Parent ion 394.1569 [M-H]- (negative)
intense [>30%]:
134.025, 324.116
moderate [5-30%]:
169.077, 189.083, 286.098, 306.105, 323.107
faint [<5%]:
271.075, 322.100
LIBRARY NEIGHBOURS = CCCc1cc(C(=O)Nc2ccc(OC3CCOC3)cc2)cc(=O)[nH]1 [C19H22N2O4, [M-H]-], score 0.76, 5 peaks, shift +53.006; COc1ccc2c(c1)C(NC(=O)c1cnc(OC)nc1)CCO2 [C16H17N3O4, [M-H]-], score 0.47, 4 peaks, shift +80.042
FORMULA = C22H22FN3O3
FRAGMENTS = 324.116 C18H15FN3O2-, 189.083 C11H10FN2-, 134.025 C7H4NO2-
RDBE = 13
NAME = 4-(3,5-dimethyl-1H-pyrazol-1-yl)-3-fluoro-N-[2-(oxolan-3-yloxy)phenyl]benzamide
SMILES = Cc1cc(C)n(-c2ccc(C(=O)Nc3ccccc3OC3CCOC3)cc2F)n1
INSTRUMENT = Bruker timsTOF Pro 2
COLLISION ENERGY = 40 eV
CCS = 202.4
